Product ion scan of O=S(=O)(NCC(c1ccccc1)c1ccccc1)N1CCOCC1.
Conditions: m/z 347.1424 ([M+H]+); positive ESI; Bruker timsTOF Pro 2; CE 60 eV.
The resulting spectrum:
77.0393 411 C6H5+
103.0545 877 C8H7+
141.0700 104
152.0625 71
165.0704 999 C13H9+
166.0777 568 C13H10+
178.0781 195 C14H10+
179.0857 157 C14H11+
CCS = 174.8
